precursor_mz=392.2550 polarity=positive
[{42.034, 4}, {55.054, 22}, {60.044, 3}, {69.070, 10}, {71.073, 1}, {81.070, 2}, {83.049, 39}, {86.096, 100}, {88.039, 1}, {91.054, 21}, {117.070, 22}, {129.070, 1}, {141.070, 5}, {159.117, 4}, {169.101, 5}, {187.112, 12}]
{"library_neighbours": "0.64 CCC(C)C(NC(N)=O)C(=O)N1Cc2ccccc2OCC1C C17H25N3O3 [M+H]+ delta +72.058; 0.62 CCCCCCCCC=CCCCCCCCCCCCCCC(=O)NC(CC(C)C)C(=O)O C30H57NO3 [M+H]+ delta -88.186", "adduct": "[M+H]+", "candidate_formulas": "C18H34FN3O5 (-1.3 ppm), C21H33N3O4 (+1.6 ppm), C22H29N7 (-1.8 ppm), C19H38FN3S2 (-3.6 ppm), C15H34N7O3P (+4.2 ppm); 16 CHNOPSFCl formulas within 5 ppm", "formula": "C21H33N3O4", "fragments": "187.112 C13H15O+; 169.101 C13H13+; 141.070 C11H9+; 117.070 C9H9+; 91.054 C7H7+; 86.096 C5H12N+; 69.070 C5H9+; 55.054 C4H7+", "groups": "amide, benzene ring", "smiles": "CNC(=O)C(NC(=O)C(CCCc1ccccc1)C(C)N(O)C=O)C(C)(C)C", "instrument": "Orbitrap ID-X", "collision_energy": "NCE 60%"}
